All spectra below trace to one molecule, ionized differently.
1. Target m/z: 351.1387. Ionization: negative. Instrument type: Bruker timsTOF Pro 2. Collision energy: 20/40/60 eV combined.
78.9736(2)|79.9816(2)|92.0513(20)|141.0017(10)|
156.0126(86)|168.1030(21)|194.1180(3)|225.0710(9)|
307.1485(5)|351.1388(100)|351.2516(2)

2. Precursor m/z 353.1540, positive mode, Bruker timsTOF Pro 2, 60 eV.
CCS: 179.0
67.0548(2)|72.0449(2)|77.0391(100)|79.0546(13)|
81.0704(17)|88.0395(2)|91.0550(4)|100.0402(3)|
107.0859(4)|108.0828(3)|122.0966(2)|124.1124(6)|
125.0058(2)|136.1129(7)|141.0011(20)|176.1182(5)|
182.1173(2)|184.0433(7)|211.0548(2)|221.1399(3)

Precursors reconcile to 352.1460 from 351.1387 as [M-H]-, 352.1467 from 353.1540 as [M+H]+.
1. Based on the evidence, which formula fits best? C17H24N2O4S
2. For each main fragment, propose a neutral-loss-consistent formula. from the [M-H]- precursor, 225.0710 C10H13N2O2S-; 168.1030 C9H14NO2-; 156.0126 C6H6NO2S-; 141.0017 C6H5O2S-; 92.0513 C6H6N-
3. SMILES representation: O=C(O)C1CC2CCCCC2N1CCNS(=O)(=O)c1ccccc1
